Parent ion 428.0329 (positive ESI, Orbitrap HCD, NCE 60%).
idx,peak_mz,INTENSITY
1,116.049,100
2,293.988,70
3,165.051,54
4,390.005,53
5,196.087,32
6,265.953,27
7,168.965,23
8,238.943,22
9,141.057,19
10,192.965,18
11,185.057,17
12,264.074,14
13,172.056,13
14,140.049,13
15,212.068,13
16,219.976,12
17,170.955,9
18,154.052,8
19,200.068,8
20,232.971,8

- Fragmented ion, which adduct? [M+H]+
- Neutral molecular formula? C16H13BrF3N5O
- What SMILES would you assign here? N#CCNC(=O)c1nn2c(c1Br)NC(c1ccccc1)CC2C(F)(F)F
